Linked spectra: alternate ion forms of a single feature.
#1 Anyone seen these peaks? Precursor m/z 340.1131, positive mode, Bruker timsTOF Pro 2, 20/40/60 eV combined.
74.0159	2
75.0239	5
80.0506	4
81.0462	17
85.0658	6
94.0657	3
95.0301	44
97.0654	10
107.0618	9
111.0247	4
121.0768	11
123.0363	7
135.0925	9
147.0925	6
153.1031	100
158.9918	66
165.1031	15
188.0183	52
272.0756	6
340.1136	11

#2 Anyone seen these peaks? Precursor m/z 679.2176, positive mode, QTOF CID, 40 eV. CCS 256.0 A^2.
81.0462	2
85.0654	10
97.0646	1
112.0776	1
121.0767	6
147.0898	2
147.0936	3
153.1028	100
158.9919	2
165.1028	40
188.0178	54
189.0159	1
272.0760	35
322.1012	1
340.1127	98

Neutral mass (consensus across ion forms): 339.1058 from 340.1131 as [M+H]+; 339.1052 from 679.2176 as [2M+H]+
Formula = C15H18FN3O3S
Fragments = from the [2M+H]+ precursor, 340.1127 C15H19FN3O3S+, 188.0178 C7H7FNO2S+, 165.1028 C9H13N2O+, 153.1028 C8H13N2O+, 85.0654 C5H9O+
Smiles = O=S(=O)(NCC1CCCOC1c1cn[nH]c1)c1ccccc1F
